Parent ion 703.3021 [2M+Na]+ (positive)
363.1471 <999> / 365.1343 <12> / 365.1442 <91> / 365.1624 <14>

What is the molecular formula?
C15H24N4O3S
Instrument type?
Bruker timsTOF Pro 2
Which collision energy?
20 eV
CCS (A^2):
249.6
